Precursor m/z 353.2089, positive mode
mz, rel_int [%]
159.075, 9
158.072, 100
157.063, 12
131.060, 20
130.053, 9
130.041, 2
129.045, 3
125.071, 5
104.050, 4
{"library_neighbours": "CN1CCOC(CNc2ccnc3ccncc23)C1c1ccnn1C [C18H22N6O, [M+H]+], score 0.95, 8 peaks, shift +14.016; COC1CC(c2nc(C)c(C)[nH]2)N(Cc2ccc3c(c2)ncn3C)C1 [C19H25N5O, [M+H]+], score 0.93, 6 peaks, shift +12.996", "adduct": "[M+H]+", "formula": "C19H24N6O", "precursor_ion": "C19H25N6O+", "groups": "tertiary amine, pyridine, morpholine, pyrazole", "smiles": "c1cnc2ccncc2c1NCC1OCCN(CC)C1c1ccnn1C", "name": "N-{[(2S,3S)-4-ethyl-3-(1-methyl-1H-pyrazol-5-yl)morpholin-2-yl]methyl}-1,6-naphthyridin-4-amine", "instrument": "Bruker timsTOF Pro 2", "collision_energy": "60 eV", "ccs": "185.6"}
